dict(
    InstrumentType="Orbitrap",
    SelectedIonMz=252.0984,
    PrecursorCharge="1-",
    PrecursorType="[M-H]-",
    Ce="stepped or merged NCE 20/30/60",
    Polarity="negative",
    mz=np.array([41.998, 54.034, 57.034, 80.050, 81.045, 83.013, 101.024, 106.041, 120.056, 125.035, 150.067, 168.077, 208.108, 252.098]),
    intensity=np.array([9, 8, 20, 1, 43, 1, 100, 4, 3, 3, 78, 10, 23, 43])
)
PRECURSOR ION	C11H14N3O4-
FORMULA	C11H15N3O4
RDBE	6
SMILES	Cc1cn[nH]c1C(=O)N1CCOCC1CC(=O)O
